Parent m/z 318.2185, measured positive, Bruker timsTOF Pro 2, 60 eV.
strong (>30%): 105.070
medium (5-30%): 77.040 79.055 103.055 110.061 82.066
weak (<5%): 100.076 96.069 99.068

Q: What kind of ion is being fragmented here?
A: [M+H]+
Q: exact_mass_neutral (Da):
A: 317.2103
Q: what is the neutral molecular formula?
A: C18H27N3O2
Q: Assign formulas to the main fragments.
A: 105.070 C8H9+, 79.055 C6H7+, 77.040 C6H5+
Q: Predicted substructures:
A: lactam; secondary amine; tertiary amine; benzene ring; morpholine
Q: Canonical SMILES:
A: Cc1ccccc1CNC1CC(=O)N(CCN2CCOCC2)C1
